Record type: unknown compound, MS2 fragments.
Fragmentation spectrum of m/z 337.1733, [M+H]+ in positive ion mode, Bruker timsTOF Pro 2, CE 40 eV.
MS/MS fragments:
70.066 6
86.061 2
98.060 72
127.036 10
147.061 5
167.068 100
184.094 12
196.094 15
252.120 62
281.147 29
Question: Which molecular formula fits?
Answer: C18H22F2N2O2
Question: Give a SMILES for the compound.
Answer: CCC(=O)N1CCC(C(=O)N2CCCC2c2ccc(F)c(F)c2)C1
Question: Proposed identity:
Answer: 1-{3-[2-(3,4-difluorophenyl)pyrrolidine-1-carbonyl]pyrrolidin-1-yl}propan-1-one
